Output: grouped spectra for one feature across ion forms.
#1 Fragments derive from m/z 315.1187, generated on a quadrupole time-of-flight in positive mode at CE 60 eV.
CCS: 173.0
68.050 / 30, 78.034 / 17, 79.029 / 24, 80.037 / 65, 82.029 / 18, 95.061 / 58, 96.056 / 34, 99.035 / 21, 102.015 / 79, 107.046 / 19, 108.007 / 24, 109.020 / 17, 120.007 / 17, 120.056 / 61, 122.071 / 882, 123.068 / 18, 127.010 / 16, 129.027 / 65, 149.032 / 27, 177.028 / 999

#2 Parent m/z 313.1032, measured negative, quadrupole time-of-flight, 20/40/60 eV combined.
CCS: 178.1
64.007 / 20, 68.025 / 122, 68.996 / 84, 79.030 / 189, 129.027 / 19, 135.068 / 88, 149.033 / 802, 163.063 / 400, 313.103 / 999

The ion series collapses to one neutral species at 314.1114 from 315.1187 as [M+H]+, 314.1105 from 313.1032 as [M-H]-.
Which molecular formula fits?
C12H13F3N6O
Product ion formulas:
from the [M-H]- precursor, 163.063 C7H7N4O-, 149.033 C5H4F3N2-, 135.068 C6H7N4-, 79.030 C4H3N2-, 68.025 C2H2N3-
Connectivity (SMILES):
Cn1nc(C(F)(F)F)cc1C(=O)NC1CCCn2ncnc21
